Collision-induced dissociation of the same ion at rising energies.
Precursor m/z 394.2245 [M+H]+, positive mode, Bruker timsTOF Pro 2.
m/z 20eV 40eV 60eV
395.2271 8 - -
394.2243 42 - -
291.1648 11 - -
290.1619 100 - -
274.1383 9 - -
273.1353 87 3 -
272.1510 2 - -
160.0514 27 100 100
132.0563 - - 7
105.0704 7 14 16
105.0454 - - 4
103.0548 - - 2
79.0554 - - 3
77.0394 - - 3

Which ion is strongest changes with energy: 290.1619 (C14H20N5O2+) at the low end, 160.0514 (C8H6N3O+) at the high end.
Fragments	290.1619 C14H20N5O2+, 273.1353 C14H17N4O2+, 160.0514 C8H6N3O+, 105.0704 C8H9+
Formula	C22H27N5O2
Smiles	Cc1ccn2ncc(C(=O)NCC3(NC(C)c4ccccc4)CCOCC3)c2n1
